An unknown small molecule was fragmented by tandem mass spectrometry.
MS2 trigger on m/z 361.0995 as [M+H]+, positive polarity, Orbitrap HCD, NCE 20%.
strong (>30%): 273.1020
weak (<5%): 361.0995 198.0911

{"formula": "C21H16N2O2S", "name": "5'-methyl-3'-(2-naphthyl)-1,3-dihydrospiro(2H-indole-3,2'-[1,3]-thiazolidine)-2,4'-dione", "smiles": "CC1SC2(C(=O)Nc3ccccc32)N(c2ccc3ccccc3c2)C1=O"}
